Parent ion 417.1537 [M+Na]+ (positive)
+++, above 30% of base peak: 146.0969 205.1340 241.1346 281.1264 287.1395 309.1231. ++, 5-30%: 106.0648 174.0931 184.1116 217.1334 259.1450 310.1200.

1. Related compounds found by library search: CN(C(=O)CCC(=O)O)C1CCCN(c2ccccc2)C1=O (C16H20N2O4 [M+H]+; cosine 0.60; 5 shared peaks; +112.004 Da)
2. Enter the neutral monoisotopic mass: 394.1641
3. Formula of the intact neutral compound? C21H22N4O4
4. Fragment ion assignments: 281.1264 C15H18N2NaO2+, 241.1346 C15H17N2O+, 217.1334 C13H17N2O+, 205.1340 C12H17N2O+, 174.0931 C11H12NO+, 146.0969 C10H12N+, 106.0648 C7H8N+
5. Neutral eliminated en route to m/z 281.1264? C6H4N2O2
6. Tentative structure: CN(C(=O)CCc1nc(-c2ccco2)no1)C1CCCN(c2ccccc2)C1=O
7. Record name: 3-[3-(furan-2-yl)-1,2,4-oxadiazol-5-yl]-N-methyl-N-(2-oxo-1-phenylpiperidin-3-yl)propanamide
8. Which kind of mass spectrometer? Bruker timsTOF Pro 2
9. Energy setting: 40 eV
10. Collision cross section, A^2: 189.6
